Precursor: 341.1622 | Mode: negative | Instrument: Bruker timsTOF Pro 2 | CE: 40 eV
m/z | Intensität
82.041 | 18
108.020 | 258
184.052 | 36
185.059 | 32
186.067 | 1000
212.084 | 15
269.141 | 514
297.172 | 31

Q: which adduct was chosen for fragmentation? [M-H]-. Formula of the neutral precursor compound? C18H22N4O3. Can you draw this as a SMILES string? CCN1CCC(n2nccc2NC(=O)c2cccc(C(=O)O)c2)CC1. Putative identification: 3-{[1-(1-ethylpiperidin-4-yl)-1H-pyrazol-5-yl]carbamoyl}benzoic acid.
